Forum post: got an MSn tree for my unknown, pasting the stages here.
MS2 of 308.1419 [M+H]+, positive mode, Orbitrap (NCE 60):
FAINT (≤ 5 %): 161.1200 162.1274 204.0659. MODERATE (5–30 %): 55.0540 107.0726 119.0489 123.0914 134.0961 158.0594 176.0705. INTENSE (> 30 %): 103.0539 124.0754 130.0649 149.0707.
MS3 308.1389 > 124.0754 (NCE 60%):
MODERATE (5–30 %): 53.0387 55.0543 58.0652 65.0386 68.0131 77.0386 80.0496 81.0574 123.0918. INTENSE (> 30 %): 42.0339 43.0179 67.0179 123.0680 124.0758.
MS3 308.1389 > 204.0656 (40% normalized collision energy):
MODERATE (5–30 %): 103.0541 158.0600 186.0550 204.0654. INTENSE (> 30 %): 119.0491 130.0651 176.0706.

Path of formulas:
C15H22N3O2S+ -(C8H12N2OS)-> C7H10NO+
1. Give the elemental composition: C15H21N3O2S
2. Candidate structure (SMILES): Cc1nc(-c2c[nH]c(C(=O)NC(C)(C)C(C)(C)O)c2)cs1
